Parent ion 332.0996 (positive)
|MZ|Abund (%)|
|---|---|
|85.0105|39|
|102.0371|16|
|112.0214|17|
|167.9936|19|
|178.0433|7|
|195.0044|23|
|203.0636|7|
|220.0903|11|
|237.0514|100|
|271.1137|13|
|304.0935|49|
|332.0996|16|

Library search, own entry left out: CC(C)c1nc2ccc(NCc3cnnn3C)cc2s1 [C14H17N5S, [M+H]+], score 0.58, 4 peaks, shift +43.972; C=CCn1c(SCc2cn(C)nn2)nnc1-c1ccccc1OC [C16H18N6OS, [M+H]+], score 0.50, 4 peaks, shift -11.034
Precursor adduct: [M+H]+
Formulas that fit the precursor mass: C15H17N5S2 (-0.6 ppm), C9H16F3N5O3S (-0.8 ppm), C12H15F2N5O2S (+2.6 ppm), C13H18ClN3O5 (-3.5 ppm); 33 CHNOPSFCl formulas within 5 ppm
Elemental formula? C15H17N5S2
Can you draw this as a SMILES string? Cc1nnsc1CNc1ncnc2sc3c(c12)CCC(C)C3
MS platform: Orbitrap ID-X, MSn scans merged into one pseudo-MS2
Energy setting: stepped or merged NCE 15/20/40/60
